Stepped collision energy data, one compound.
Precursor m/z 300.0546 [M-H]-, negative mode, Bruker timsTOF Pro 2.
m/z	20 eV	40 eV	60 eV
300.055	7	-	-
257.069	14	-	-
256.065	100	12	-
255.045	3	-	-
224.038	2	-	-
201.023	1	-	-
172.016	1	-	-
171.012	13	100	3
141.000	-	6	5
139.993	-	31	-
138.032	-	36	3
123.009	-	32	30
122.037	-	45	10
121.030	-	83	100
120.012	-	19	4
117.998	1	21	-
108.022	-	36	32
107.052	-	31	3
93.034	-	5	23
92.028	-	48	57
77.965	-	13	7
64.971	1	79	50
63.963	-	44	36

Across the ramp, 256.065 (C11H14NO4S-) is the base peak at the low end and 121.030 (C7H5O2-) at the high end.
1. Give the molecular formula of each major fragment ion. 256.065 C11H14NO4S-, 171.012 C7H7O3S-, 139.993 C6H4O2S-, 122.037 C7H6O2-, 121.030 C7H5O2-, 120.012 C3H6NO2S-, 117.998 C3H4NO2S-, 92.028 C6H4O-
2. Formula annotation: C12H15NO6S
3. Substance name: 1-(2,4-dimethoxybenzenesulfonyl)azetidine-3-carboxylic acid
4. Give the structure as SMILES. COc1ccc(S(=O)(=O)N2CC(C(=O)O)C2)c(OC)c1
